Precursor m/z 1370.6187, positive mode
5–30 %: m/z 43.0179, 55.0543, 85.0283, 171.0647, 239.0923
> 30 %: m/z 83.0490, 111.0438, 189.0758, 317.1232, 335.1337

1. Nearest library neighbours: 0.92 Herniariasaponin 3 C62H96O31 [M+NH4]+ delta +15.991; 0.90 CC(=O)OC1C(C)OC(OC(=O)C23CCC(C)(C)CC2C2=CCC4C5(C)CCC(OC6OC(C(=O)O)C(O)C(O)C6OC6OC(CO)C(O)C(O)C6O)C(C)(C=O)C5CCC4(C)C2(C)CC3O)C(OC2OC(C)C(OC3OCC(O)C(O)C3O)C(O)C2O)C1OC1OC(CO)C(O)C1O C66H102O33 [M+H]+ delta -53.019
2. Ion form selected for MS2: [M+NH4]+
3. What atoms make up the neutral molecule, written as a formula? C62H96O32
4. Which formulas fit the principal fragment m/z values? 335.1337 C14H23O9+; 317.1232 C14H21O8+; 189.0758 C8H13O5+; 83.0490 C5H7O+; 43.0179 C2H3O+
5. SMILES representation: CC(=O)OC1C(C)OC(OC(=O)C23CCC4(C)C(=CCC5C6(C)CC(O)C(OC7OC(C(=O)O)C(O)C(O)C7O)C(C)(C(=O)O)C6CCC54C)C2CC(C)(C)CC3O)C(OC2OC(C)C(O)C(OC3OC(CO)C(O)C(O)C3O)C2O)C1OC1OC(CO)C(O)C(O)C1O
6. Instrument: Orbitrap ID-X, MSn scans merged into one pseudo-MS2
7. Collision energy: stepped or merged NCE 15/20/40/60
